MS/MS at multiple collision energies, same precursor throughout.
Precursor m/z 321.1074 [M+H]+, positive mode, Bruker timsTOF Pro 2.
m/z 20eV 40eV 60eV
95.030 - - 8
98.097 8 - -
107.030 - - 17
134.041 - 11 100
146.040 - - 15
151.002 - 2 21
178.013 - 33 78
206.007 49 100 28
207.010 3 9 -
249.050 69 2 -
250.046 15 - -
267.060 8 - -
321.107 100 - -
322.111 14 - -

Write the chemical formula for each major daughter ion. 249.050 C12H10FN2OS+, 206.007 C10H5FNOS+, 178.013 C9H5FNS+
Which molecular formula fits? C16H17FN2O2S
Inferred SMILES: CCC1CN(C(=O)c2csc(-c3ccc(F)cc3)n2)CCO1
